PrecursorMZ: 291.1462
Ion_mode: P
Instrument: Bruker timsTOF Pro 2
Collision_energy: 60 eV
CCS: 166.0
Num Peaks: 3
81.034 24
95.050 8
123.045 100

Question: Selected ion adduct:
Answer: [M+H]+
Question: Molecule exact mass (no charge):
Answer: 290.1379
Question: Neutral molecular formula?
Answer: C14H18N4O3
Question: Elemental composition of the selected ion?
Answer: C14H19N4O3+
Question: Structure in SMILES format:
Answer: Cc1cc(C(=O)N2CCCC(c3nnc(N)o3)C2)c(C)o1
